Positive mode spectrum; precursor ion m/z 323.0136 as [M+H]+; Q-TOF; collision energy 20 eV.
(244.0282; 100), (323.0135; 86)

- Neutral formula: C11H9F3N2O2S2
- m/z 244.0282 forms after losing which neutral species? CH3O2S
- Predicted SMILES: CS(=O)(=O)Nc1ncc(Cc2ccc(F)c(F)c2F)s1
- Give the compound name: N-{5-[(2,3,4-trifluorophenyl)methyl]-1,3-thiazol-2-yl}methanesulfonamide
